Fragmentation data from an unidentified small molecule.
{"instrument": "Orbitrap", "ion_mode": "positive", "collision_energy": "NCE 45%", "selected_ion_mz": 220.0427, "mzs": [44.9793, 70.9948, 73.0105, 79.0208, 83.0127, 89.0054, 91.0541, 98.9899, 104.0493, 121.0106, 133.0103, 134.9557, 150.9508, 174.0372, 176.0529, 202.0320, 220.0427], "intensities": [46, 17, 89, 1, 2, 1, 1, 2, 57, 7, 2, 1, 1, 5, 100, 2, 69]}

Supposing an [M+H]+ ion, M works out to 220.0427 - 1.0073 = 219.0354 Da.
Mass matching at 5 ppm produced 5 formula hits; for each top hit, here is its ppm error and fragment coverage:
C11H9NO2S +0.1 ppm, 99%
C5H8F3NO5 -0.2 ppm, 32%
C9H3F2N5 -1.0 ppm, 0%
C6H10ClN5S +4.0 ppm, 45%
C6H12F3NS2 -4.1 ppm, 40%
Under C11H9NO2S, m/z 176.0529 reads as C10H10NS+; under C6H10ClN5S it has no valid formula.
Going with C11H9NO2S here - most fragments fit it, +0.1 ppm off, RDBE 8.
Main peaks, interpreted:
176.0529 C10H10NS+, loss of carbon dioxide (CO2)
174.0372 C10H8NS+, loss of formic acid (or H2O + CO) (CH2O2)
Structural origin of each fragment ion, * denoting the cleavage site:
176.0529 *c1sc(-c2ccccc2)nc1C
174.0372 *c1sc(-c2ccccc2)nc1C
Final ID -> n1c(-c2ccccc2)sc(C(=O)O)c1C | C11H9NO2S
